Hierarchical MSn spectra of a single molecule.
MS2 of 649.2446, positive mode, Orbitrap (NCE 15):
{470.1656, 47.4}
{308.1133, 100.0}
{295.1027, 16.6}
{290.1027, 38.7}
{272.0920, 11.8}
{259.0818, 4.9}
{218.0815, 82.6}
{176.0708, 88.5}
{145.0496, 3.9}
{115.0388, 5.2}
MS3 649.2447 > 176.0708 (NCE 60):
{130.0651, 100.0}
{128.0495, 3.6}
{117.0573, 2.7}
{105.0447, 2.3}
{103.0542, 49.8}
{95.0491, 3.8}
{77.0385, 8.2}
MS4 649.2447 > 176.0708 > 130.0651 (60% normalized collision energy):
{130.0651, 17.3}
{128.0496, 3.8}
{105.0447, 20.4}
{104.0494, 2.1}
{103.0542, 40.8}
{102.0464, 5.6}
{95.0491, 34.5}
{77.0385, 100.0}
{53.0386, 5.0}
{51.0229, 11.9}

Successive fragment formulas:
C27H41N2O16+ -(C17H31NO14)-> C10H10NO2+ -(CH2O2)-> C9H8N+
{"adduct": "[M+NH4]+", "formula": "C27H37NO16", "smiles": "O=C(O)Cc1cn(C2OCC(OC3OC(CO)C(O)C(O)C3O)C(O)C2OC2OC(CO)C(O)C(O)C2O)c2ccccc12"}
